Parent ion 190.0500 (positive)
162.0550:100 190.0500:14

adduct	[M+H]+
formula	C10H7NO3
fragments	162.0550 C9H8NO2+
np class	Alkaloids; Anthranilic acid alkaloids
groups	carboxylic acid, benzene ring, pyridine
name	kynurenic acid
smiles	O=C(O)c1cc(=O)c2ccccc2[nH]1
main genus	Homo
instrument	Orbitrap ID-X
collision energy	30% (normalized)
